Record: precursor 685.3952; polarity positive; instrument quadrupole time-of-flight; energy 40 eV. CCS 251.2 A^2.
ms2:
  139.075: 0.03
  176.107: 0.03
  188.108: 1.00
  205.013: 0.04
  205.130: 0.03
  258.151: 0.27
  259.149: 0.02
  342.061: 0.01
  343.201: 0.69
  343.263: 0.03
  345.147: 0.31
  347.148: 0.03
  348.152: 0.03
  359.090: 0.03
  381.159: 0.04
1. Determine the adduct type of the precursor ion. [2M+H]+
2. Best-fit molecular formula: C20H26N2O3
3. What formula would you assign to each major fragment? 343.201 C20H27N2O3+; 258.151 C16H20NO2+; 188.108 C12H14NO+
4. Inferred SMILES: O=C(NCc1ccc(CN2CCCC2=O)cc1)C1CC12CCOCC2
